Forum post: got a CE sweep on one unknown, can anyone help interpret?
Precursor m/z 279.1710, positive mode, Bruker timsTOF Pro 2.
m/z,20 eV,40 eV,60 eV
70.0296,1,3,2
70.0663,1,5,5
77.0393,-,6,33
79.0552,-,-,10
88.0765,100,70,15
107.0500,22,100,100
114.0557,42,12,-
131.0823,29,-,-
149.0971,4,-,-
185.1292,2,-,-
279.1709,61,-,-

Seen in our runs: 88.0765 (C4H10NO+) tops the low-energy scan, 107.0500 (C7H7O+) tops the high-energy scan.
ADDUCT: [M+H]+
FRAGMENTS: 131.0823 C5H11N2O2+, 114.0557 C5H8NO2+, 107.0500 C7H7O+, 88.0765 C4H10NO+, 77.0393 C6H5+
FORMULA: C15H22N2O3
SMILES: CC(CCc1ccc(O)cc1)NC(=O)N1CCOCC1
NAME: N-[4-(4-hydroxyphenyl)butan-2-yl]morpholine-4-carboxamide
